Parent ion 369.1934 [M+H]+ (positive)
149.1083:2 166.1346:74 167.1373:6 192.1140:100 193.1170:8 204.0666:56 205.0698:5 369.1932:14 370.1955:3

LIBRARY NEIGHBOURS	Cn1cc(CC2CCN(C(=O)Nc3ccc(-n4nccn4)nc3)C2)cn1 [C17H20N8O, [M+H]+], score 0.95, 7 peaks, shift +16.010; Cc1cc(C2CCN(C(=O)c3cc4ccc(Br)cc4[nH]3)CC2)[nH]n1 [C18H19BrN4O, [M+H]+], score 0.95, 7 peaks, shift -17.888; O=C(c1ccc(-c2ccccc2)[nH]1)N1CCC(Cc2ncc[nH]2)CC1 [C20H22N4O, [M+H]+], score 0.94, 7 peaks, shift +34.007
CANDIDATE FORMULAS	C10H22F6N8 (-2.8 ppm), C20H24N4O3 (+3.5 ppm), C16H29FO8 (+4.0 ppm), C8H24F4N10S (+5.2 ppm), C12H28N6O5S (+5.3 ppm); 56 CHNOPSFCl formulas within 10 ppm
FORMULA	C20H24N4O3
SMILES	Cc1cc(C2CCN(C(=O)c3cc4cc(OC)c(OC)cc4[nH]3)CC2)[nH]n1
INSTRUMENT	Bruker timsTOF Pro 2
COLLISION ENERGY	20 eV
CCS	195.5
